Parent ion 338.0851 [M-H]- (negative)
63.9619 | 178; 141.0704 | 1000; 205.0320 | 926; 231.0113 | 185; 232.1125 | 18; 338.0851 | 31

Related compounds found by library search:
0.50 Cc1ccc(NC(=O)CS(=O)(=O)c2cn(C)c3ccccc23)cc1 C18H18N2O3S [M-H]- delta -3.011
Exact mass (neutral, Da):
339.0929
Which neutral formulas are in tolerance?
C19H17NO3S (-1.6 ppm), C10H19FN5O3PS (-1.9 ppm), C11H19ClFN5O2S (-2.4 ppm), C12H17N7OS2 (-3.6 ppm); 39 CHNOPSFCl formulas within 5 ppm
Based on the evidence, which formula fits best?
C19H17NO3S
Groups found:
amide, sulfone, benzene ring
Suggested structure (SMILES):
Cc1cccc(NC(=O)CS(=O)(=O)c2ccc3ccccc3c2)c1
MS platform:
Orbitrap ID-X
Energy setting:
NCE 30%
